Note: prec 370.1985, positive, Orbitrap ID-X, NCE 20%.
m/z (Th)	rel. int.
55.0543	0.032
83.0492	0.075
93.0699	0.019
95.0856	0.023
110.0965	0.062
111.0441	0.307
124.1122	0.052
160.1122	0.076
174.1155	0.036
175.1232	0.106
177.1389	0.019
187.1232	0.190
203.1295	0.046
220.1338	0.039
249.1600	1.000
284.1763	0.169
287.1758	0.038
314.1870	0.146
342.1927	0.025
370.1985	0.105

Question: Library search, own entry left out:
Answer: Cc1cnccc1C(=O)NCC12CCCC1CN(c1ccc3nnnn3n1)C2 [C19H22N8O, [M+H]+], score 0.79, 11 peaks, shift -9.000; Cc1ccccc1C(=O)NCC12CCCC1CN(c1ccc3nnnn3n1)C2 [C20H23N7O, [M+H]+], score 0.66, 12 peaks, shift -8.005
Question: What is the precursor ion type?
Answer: [M+H]+
Question: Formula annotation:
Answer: C18H23N7O2
Question: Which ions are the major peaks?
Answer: 249.1600 C14H21N2O2+, 187.1232 C12H15N2+, 175.1232 C11H15N2+, 160.1122 C11H14N+, 124.1122 C8H14N+, 111.0441 C6H7O2+, 110.0965 C7H12N+, 83.0492 C5H7O+
Question: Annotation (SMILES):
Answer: C1(C(=O)NCC23CCCC2CN(c2ccc4nnnn4n2)C3)=CCOCC1
